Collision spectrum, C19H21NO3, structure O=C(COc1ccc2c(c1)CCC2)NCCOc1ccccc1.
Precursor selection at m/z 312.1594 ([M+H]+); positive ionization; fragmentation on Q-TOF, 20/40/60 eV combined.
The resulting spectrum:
(85.0523, 0.34); (91.0543, 0.23); (115.0544, 0.14); (117.0701, 0.17); (119.0857, 0.10); (147.0808, 0.42); (218.1182, 1.00); (312.1602, 0.10)
